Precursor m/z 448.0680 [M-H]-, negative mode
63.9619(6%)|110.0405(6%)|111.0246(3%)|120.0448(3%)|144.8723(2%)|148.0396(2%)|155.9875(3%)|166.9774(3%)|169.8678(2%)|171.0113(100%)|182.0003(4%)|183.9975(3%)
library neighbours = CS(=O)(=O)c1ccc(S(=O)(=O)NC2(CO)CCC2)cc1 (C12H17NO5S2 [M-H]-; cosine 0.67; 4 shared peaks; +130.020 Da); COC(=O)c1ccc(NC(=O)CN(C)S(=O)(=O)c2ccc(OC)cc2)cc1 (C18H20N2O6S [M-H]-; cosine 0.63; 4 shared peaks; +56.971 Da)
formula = C21H20FNO5S2
smiles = COc1ccc(S(=O)(=O)C(CNC(=O)COc2ccccc2F)c2cccs2)cc1
instrument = Orbitrap ID-X
collision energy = 60% (normalized)
